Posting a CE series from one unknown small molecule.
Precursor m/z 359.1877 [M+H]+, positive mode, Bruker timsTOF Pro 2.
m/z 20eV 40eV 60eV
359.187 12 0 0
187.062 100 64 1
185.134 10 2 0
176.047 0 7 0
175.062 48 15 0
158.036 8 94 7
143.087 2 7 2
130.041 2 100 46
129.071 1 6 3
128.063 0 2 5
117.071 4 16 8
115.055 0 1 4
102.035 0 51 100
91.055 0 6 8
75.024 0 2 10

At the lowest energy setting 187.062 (C9H7N4O+) is the base peak; at the highest, 102.035 (C7H4N+) is.
FORMULA: C22H22N4O
SMILES: O=C(c1nnc2ccccc2n1)N1CC2(CCCCC2)C1c1ccccc1
NAME: 3-{1-phenyl-2-azaspiro[3.5]nonane-2-carbonyl}-1,2,4-benzotriazine
